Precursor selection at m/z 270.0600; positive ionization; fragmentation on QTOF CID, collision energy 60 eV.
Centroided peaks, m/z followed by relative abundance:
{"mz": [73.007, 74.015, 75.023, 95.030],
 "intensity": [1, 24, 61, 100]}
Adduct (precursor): [M+H-H2O]+
What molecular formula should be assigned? C12H14FNO4S
Which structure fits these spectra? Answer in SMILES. O=C(O)C1CCC(NS(=O)(=O)c2ccc(F)cc2)C1
